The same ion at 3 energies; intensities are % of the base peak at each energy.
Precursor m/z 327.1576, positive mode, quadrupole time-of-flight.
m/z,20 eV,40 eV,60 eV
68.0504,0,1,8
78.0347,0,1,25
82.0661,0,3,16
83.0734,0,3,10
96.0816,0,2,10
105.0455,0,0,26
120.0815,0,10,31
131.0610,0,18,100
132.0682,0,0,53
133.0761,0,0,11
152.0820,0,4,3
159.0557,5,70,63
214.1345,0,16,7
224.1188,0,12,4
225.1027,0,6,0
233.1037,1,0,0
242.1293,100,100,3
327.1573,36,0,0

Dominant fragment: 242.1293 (C14H16N3O+) at low energy, 131.0610 (C8H7N2+) at high energy.
Question: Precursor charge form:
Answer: [M+H]+
Question: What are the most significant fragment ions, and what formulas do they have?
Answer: 242.1293 C14H16N3O+, 224.1188 C14H14N3+, 214.1345 C13H16N3+, 159.0557 C9H7N2O+, 133.0761 C8H9N2+, 132.0682 C8H8N2+, 131.0610 C8H7N2+, 82.0661 C5H8N+
Question: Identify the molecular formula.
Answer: C16H18N6O2
Question: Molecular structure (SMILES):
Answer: O=c1nc(C2CCCCN2Cc2cc(=O)n3ccccc3n2)[nH][nH]1
